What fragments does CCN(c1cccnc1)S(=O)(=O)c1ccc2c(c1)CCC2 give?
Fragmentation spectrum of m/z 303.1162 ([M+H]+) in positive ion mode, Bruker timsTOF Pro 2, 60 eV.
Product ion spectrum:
78.034:3[C5H4N+] 79.042:7[C5H5N+] 80.049:9[C5H6N+] 107.061:100[C6H7N2+] 121.076:3[C7H9N2+]
CCS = 173.5
